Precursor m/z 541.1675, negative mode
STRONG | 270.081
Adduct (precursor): [2M-H]-. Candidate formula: C12H17NO4S. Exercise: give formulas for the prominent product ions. 270.081 C12H16NO4S-. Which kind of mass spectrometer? Bruker timsTOF Pro 2. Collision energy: 20 eV. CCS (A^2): 215.8.
